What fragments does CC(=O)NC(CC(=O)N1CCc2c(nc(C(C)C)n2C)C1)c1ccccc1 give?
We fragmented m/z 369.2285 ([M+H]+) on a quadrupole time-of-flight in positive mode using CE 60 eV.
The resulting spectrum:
77.0386  0.10 C6H5+ / 79.0543  0.13 C6H7+ / 94.0652  0.34 / 103.0545  0.54 C8H7+ / 106.0654  1.00 C7H8N+ / 109.0768  0.12 C6H9N2+ / 121.0758  0.16 C7H9N2+ / 122.0837  0.20 C7H10N2+ / 131.0495  0.61 C9H7O+ / 135.0924  0.30 C8H11N2+ / 136.0985  0.21 C8H12N2+ / 137.1058  0.11 C8H13N2+ / 147.0922  0.26 C9H11N2+ / 148.0998  0.37 C9H12N2+ / 150.1155  0.19 C9H14N2+ / 151.1237  0.96 C9H15N2+ / 163.1236  0.52 C10H15N2+ / 178.1346  0.31 C10H16N3+ / 180.1499  0.24 C10H18N3+ / 206.1294  0.17 C11H16N3O+
Ion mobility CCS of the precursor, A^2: 186.6
